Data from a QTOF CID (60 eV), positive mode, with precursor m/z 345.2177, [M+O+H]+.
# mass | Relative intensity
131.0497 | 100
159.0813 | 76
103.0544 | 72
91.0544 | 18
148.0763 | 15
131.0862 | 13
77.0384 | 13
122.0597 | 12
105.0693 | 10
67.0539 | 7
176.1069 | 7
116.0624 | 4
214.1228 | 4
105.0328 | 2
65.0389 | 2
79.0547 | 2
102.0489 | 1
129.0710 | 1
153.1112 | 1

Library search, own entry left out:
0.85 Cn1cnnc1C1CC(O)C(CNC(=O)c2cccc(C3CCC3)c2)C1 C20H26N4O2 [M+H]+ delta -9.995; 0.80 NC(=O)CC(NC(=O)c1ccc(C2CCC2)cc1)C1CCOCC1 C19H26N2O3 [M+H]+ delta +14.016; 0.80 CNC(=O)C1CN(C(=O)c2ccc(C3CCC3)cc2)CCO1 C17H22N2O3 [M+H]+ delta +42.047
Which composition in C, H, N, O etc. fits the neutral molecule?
C20H28N2O2
Enter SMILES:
O=C(NC1CCCC1N1CCC(O)C1)c1cccc(C2CCC2)c1
Annotated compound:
3-cyclobutyl-N-[(1R,2S)-2-(3-hydroxypyrrolidin-1-yl)cyclopentyl]benzamide
